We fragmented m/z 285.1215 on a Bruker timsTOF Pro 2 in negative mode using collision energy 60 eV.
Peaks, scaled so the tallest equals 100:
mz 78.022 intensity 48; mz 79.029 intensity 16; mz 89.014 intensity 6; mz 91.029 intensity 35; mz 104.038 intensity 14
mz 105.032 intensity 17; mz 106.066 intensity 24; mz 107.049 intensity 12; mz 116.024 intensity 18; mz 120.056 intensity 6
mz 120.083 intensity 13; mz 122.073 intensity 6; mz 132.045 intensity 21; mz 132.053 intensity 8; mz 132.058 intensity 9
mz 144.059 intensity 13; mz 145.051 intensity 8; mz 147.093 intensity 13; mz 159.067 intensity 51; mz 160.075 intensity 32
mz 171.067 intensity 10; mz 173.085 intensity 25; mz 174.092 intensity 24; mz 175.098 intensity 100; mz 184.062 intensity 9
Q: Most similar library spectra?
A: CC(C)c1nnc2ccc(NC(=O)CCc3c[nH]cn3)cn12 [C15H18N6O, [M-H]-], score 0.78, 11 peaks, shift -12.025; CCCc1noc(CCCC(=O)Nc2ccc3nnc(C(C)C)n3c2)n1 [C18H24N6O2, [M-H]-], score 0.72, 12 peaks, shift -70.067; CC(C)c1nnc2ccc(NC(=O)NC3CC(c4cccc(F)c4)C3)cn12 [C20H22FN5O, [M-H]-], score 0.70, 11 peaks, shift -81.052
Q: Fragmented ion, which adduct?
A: [M-H]-
Q: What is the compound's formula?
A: C12H14N8O
Q: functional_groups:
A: amide, pyridine
Q: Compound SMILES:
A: CC(C)c1nnc2ccc(NC(=O)Cn3cnnn3)cn12
